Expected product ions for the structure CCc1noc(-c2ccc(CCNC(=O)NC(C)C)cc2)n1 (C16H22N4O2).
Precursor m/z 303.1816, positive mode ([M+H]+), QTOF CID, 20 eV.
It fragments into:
# Large (above 30% of base peak)
244.1093 [C13H14N3O2+] 201.1033 [C12H13N2O+]
# Medium (5-30%)
303.1828 [C16H23N4O2+] 218.1301 [C12H16N3O+] 174.0559 173.0721 [C10H9N2O+] 131.0503 [C9H7O+]
# Small (below 5%)
148.0766 [C9H10NO+] 130.0659 [C9H8N+]
